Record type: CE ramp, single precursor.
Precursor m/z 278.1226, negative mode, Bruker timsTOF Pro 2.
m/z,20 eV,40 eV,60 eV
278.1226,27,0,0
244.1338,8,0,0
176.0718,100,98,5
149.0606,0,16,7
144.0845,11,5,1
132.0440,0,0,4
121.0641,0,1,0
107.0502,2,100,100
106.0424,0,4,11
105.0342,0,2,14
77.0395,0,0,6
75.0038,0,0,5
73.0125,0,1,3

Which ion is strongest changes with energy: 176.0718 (C10H10NO2-) at the low end, 107.0502 (C7H7O-) at the high end.
- What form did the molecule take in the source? [M-H]-
- Major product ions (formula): 176.0718 C10H10NO2-; 149.0606 C9H9O2-; 144.0845 C7H14NS-; 107.0502 C7H7O-; 106.0424 C7H6O-; 105.0342 C7H5O-
- Write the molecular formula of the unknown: C15H21NO2S
- Name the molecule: 2-(7,7-dimethyl-1,4-thiazepane-4-carbonyl)-4-methylphenol
- What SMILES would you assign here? Cc1ccc(O)c(C(=O)N2CCSC(C)(C)CC2)c1
